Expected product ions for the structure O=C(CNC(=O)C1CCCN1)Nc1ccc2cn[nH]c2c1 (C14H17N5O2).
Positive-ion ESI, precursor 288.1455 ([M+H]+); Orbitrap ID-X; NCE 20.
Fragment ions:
mass_to_charge <- c(70.0651, 127.0866, 134.0713, 155.0816, 191.0929, 288.1462)
i <- c(100, 11, 34, 18, 11, 7)
annotation <- c("C4H8N+", "C6H11N2O+", "C7H8N3+", "C7H11N2O2+", "C9H11N4O+", "C14H18N5O2+")
